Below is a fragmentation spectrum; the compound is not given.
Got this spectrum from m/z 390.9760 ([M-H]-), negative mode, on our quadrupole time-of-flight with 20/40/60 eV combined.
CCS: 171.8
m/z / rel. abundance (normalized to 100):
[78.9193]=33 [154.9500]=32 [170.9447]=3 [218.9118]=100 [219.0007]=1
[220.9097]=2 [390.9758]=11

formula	C16H13BrN2O3S
smiles	Cc1noc(-c2ccccc2)c1NS(=O)(=O)c1ccc(Br)cc1
